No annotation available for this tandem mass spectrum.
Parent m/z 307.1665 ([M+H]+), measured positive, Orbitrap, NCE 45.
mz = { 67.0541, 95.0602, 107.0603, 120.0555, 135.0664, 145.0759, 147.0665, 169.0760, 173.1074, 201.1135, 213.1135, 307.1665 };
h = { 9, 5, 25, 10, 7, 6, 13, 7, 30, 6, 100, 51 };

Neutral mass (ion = [M+H]+): 307.1665 - 1.0073 = 306.1592 Da.
5 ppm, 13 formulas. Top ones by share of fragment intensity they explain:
C17H18N6 -0.2 ppm, 100%
C9H19F5N6 +0.3 ppm, 48%
C13H23FN2O5 +0.4 ppm, 52%
C14H19FN6O -4.0 ppm, 100%
Tie-break: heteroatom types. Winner C17H18N6 (-0.2 ppm, RDBE 12); runner-up C14H19FN6O needs more element kinds.
Product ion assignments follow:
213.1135 C12H13N4+, loss of C5H6N2
173.1074 C11H13N2+, loss of C6H6N4
147.0665 C7H7N4+, loss of C10H12N2
120.0555 C6H6N3+, loss of C11H13N3
107.0603 C6H7N2+, loss of C11H12N4
Candidate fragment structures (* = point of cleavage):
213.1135 *CC1CCN(c2ccc3nccn3n2)C1C*
173.1074 *CCC1CN(c2ccccn2)CC1*
147.0665 *CN(*)c1ccc2nccn2n1
120.0555 *c1ccc2nccn2n1
Verdict: c1ccc(N2CC3CCN(c4ccc5nccn5n4)C3C2)nc1 (formula C17H18N6).
